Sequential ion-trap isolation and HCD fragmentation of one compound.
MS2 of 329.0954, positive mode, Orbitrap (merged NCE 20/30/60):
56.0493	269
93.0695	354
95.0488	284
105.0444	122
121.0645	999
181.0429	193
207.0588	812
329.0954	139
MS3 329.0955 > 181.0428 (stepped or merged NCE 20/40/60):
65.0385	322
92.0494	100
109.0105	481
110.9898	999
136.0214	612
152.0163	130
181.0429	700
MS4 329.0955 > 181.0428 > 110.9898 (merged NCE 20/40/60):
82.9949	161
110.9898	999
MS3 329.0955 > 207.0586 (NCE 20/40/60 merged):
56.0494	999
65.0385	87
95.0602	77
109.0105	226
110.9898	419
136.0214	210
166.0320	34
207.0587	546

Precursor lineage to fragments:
C17H17N2O3S+ -(C9H8O2)-> C8H9N2OS+
C17H17N2O3S+ -(C7H6O2)-> C10H11N2OS+
ADDUCT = [M+H]+
FORMULA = C17H16N2O3S
SMILES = CC(Oc1ccccc1)C(=O)NCc1cc(-c2cccs2)on1
